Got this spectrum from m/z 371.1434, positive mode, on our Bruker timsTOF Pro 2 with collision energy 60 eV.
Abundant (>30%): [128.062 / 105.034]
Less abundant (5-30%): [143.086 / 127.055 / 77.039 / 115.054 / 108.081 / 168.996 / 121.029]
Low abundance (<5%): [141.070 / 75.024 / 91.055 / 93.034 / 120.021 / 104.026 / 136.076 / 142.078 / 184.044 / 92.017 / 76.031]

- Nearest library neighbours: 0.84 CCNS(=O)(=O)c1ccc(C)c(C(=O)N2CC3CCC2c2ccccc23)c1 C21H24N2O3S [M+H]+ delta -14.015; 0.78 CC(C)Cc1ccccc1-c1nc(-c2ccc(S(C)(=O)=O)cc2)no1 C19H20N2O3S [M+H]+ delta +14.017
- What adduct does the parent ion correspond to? [M+H]+
- Monoisotopic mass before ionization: 370.1351
- Suggest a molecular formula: C20H22N2O3S
- Signature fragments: 105.034 = benzoyl, 91.055 = benzyl/tropylium, 77.039 = phenyl
- What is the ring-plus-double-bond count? 11
- 2D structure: c1ccc2c(c1)C1C(CC2)C1NC(=O)c1cccc(S(=O)(=O)N(C)C)c1
